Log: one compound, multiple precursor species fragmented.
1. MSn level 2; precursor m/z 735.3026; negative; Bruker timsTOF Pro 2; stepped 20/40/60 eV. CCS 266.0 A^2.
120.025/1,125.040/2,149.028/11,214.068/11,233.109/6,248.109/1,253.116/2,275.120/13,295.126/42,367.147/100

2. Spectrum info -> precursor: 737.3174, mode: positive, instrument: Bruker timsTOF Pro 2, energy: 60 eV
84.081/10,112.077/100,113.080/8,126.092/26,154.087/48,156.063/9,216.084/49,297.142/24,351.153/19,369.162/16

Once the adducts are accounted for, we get 368.1549 from 735.3026 as [2M-H]-; 368.1551 from 737.3174 as [2M+H]+.
Formula: C18H22F2N2O4
Fragments: from the [2M-H]- precursor, 367.147 C18H21F2N2O4-, 295.126 C15H17F2N2O2-, 275.120 C15H16FN2O2-, 233.109 C13H14FN2O-, 214.068 C10H10F2NO2-
Smiles: CC(=O)N1CCC(C(=O)N(CCC(=O)O)Cc2cccc(F)c2F)CC1
